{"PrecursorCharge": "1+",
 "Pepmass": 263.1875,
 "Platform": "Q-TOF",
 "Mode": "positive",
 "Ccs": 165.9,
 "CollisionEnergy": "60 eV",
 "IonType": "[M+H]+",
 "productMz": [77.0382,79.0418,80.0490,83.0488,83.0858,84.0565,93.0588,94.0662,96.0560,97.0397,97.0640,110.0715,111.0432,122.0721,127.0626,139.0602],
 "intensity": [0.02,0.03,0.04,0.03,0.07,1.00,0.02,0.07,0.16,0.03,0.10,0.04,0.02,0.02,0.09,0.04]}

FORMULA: C14H22N4O
GROUPS: amide
SMILES: Cn1nncc1C(=O)N(CC1CC1)C1CCCCC1
NAME: N-cyclohexyl-N-(cyclopropylmethyl)-1-methyl-1H-1,2,3-triazole-5-carboxamide
